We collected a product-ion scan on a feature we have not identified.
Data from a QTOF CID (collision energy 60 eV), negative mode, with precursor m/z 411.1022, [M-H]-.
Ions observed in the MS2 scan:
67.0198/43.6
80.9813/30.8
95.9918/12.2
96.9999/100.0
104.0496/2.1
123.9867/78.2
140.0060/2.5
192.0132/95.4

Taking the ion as [M-H]-, the neutral mass is 411.1022 + 1.0073 = 412.1095 Da.
Elemental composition C21H20N2O5S (+0.4 ppm, RDBE 13), picked from 230 formulas within 10 ppm.
What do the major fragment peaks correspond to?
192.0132 C9H6NO2S-, loss of C12H13NO3
123.9867 C5H2NOS-, loss of C16H17NO4
96.9999 C4H3NS-, loss of C17H16NO5
95.9918 C4H2NS-, loss of C17H17NO5
80.9813 C4HS-, loss of C17H18N2O5
67.0198 C4H3O-, loss of C17H16N2O4S
Structural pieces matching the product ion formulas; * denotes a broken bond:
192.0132 *c1ccc(NC(=O)c2ccco2)s1
96.9999 *Nc1ccc(*)s1
95.9918 *Nc1ccc(*)s1
80.9813 *c1ccc(*)s1
Taken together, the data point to 3-{[5-(furan-2-amido)thiophen-2-yl]formamido}-2-[(4-methylphenyl)methyl]propanoic acid (C21H20N2O5S; Cc1ccc(CC(CNC(=O)c2ccc(NC(=O)c3ccco3)s2)C(=O)O)cc1).
